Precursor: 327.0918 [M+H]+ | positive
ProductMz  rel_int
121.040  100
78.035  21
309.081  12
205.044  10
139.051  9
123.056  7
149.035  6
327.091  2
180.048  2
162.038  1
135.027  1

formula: C16H14N4O2S
fragments: 309.081 C16H13N4OS+, 205.044 C10H9N2OS+, 149.035 C7H5N2O2+, 123.056 C6H7N2O+, 121.040 C6H5N2O+, 78.035 C5H4N+
smiles: CCc1ccc2nc(NC(=O)c3ccc(C(N)=O)cn3)sc2c1
instrument: Bruker timsTOF Pro 2
collision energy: 40 eV
ccs: 179.9
